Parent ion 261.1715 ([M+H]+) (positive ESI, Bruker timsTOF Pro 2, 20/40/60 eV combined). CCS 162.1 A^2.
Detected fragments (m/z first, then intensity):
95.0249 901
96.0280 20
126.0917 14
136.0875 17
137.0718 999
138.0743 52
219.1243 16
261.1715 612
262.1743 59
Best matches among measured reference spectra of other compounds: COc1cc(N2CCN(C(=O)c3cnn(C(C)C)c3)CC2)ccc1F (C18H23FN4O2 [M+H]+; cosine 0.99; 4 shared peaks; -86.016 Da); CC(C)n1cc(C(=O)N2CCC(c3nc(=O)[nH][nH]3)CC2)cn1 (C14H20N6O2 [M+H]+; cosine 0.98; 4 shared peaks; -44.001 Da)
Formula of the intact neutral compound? C14H20N4O
Major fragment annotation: 137.0718 C7H9N2O+, 95.0249 C4H3N2O+
Which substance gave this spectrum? N-[(1S,3R)-3-(cyanomethyl)cyclopentyl]-1-(propan-2-yl)-1H-pyrazole-3-carboxamide
Output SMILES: C1(NC(=O)c2ccn(C(C)C)n2)CCC(CC#N)C1
